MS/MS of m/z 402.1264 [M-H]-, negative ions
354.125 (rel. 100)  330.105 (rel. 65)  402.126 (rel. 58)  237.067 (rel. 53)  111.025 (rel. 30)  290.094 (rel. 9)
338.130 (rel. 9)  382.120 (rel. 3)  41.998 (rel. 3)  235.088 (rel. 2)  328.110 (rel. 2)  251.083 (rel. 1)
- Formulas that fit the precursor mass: C23H18FN3O3 (+1.1 ppm), C18H22ClN7S (-2.3 ppm), C15H22FN5O5S (+2.7 ppm), C15H31ClNO5PS (-3.1 ppm), C18H18F5N3O2 (+4.4 ppm); 74 CHNOPSFCl formulas within 5 ppm
- Suggest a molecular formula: C23H18FN3O3
- What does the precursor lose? FH (hydrogen fluoride) to 382.120
- Marker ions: 41.998 = cyanate
- SMILES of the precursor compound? CC(Oc1ccccc1F)C(=O)Nc1ccc(-c2nc(-c3ccccc3)no2)cc1
- Instrument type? Orbitrap ID-X
- Energy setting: 20% (normalized)
